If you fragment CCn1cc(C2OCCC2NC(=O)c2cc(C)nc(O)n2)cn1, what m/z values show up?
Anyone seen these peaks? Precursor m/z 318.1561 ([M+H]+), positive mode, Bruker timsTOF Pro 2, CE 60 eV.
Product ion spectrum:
STRONG (> 30 %):
81.045; 109.076
MEDIUM (5–30 %):
66.034; 80.050; 93.045; 109.039; 119.062
WEAK (≤ 5 %):
82.042; 92.049; 95.059; 137.070; 146.071
Ion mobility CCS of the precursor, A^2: 167.7
